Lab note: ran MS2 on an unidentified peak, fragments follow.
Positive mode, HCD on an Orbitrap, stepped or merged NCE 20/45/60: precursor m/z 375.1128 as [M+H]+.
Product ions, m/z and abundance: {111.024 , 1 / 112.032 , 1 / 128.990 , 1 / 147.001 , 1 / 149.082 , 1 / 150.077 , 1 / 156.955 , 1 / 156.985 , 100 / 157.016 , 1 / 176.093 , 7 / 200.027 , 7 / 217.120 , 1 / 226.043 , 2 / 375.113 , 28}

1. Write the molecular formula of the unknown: C17H16ClFN6O
2. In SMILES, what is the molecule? Cn1cnc2c(N3CCN(C(=O)c4ccc(Cl)cc4F)CC3)ncnc21
